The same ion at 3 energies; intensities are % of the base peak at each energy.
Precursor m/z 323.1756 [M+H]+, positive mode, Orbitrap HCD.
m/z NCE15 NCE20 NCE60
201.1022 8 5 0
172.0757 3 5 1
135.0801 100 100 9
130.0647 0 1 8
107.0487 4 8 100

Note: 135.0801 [C9H11O+] is the top peak at low CE, replaced by 107.0487 [C7H7O+] once the energy is high.
{"fragments": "135.0801 C9H11O+, 107.0487 C7H7O+", "formula": "C20H22N2O2", "smiles": "c1cc2c(CCC(=O)NCc3ccc(OCC)cc3)cccc2[nH]1", "name": "N-[(4-ETHOXYPHENYL)METHYL]-3-(1H-INDOL-4-YL)PROPANAMIDE"}
